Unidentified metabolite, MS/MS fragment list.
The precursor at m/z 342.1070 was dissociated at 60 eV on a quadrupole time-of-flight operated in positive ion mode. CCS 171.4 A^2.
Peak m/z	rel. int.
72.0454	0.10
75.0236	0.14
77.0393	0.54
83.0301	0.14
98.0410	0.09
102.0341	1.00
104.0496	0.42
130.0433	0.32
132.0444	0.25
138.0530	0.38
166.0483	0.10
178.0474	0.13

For [M+H]+ the neutral molecule weighs 342.1070 - 1.0073 = 341.0997.
Formula: C15H14F3N3O3, +2.9 ppm, RDBE 9 (one of 80 candidates at 10 ppm).
Candidate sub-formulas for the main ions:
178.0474 C7H7F3NO+, loss of C8H8N2O2
138.0530 C5H7F3N+, loss of C10H8N2O3
132.0444 C8H6NO+, loss of C7H9F3N2O2
104.0496 C7H6N+, loss of C8H9F3N2O3
102.0341 C7H4N+, loss of C8H11F3N2O3
Fragment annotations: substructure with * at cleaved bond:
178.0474 *CC(=O)N1CC(*)C(C(F)(F)F)C1
138.0530 *C1CN(*)CC1C(F)(F)F
132.0444 *COc1ccccc1C#N
104.0496 *c1ccccc1C#N
Note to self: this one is N1(C(=O)COc2ccccc2C#N)CC(C(N)=O)C(C(F)(F)F)C1, C15H14F3N3O3.
